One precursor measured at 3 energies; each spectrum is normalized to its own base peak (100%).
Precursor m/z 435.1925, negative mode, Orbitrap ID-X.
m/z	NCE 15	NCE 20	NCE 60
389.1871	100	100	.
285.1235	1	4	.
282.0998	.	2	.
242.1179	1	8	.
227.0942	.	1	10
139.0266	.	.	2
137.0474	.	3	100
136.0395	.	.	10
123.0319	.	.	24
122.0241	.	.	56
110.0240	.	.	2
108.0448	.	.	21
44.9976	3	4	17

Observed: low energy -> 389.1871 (C24H25N2O3-) base peak; high energy -> 137.0474 (C7H7NO2-) base peak.
{"adduct": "[M+HCOO]-", "fragments": "389.1871 C24H25N2O3-, 137.0474 C7H7NO2-, 136.0395 C7H6NO2-, 123.0319 C6H5NO2-, 122.0241 C6H4NO2-, 108.0448 C6H6NO-", "formula": "C24H26N2O3", "smiles": "c1cccc(CCNC(=O)Cn2cc(OCc3ccc(C)cc3)c(=O)cc2C)c1"}
